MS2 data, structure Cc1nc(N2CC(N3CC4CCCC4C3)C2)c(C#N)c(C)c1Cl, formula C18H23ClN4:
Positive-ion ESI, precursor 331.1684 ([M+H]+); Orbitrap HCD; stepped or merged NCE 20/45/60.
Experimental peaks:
strong (>30%): 124.112 [C8H14N+] 150.127 [C10H16N+] 331.168 [C18H24ClN4+]
medium (5-30%): 81.069 [C6H9+] 95.085 [C7H11+] 220.063 [C11H11ClN3+] 222.079 [C11H13ClN3+]
weak (<5%): 58.065 [C3H8N+] 67.054 [C5H7+] 98.096 [C6H12N+] 112.112 [C7H14N+] 132.068 [C8H8N2+] 136.112 [C9H14N+] 138.127 [C9H16N+] 140.143 [C9H18N+] 194.048 [C9H9ClN3+] 206.048 [C10H9ClN3+]
